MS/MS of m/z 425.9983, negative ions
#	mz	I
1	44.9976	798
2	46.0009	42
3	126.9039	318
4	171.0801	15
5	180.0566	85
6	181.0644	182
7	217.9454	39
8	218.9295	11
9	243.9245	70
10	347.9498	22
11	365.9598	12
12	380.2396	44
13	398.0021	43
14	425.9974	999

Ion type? [M-H]-. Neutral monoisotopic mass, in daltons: 427.0069. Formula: C20H14INO2. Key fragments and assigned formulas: 398.0021 C19H13INO-, 243.9245 C7H3INO-, 181.0644 C13H9O-, 180.0566 C13H8O-, 126.9039 I-. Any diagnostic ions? 126.9039 = iodide. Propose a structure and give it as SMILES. c1cccc(C2(O)c3ccccc3C(=O)N2c2ccc(I)cc2)c1. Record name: 3-hydroxy-2-(4-iodophenyl)-3-phenyl-1-isoindolinone. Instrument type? Orbitrap ID-X. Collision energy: NCE 20.
